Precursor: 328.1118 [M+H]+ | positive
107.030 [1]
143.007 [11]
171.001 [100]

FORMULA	C16H19ClFNO3
FRAGMENTS	171.001 C8H5ClFO+, 143.007 C7H5ClF+
SMILES	Cc1cc(C(=O)N2CCCC(CCC(=O)O)C2)c(Cl)cc1F
INSTRUMENT	Bruker timsTOF Pro 2
COLLISION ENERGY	40 eV
CCS	169.8
